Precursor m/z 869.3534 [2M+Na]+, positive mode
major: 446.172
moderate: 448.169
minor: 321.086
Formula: C20H29N3O5S
Instrument: Bruker timsTOF Pro 2
Collision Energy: 20/40/60 eV combined
Ccs: 282.2
